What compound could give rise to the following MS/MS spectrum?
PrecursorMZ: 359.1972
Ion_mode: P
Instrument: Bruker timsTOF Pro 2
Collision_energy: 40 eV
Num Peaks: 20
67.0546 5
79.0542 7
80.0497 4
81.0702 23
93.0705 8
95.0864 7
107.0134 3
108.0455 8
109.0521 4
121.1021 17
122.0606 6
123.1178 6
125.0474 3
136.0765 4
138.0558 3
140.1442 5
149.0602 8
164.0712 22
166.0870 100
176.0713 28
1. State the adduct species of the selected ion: [M+H]+
2. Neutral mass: 358.1893
3. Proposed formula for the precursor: C20H27N2O4+
4. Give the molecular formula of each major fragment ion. 176.0713 C10H10NO2+; 166.0870 C9H12NO2+; 164.0712 C9H10NO2+; 149.0602 C9H9O2+; 121.1021 C9H13+; 108.0455 C6H6NO+; 93.0705 C7H9+; 81.0702 C6H9+
5. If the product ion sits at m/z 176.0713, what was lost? C10H17NO2
6. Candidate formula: C20H26N2O4
7. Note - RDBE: 9
8. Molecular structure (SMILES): O=C(NCCC1CC2CCC1C2)C(=O)Nc1ccc2c(c1)OCCCO2
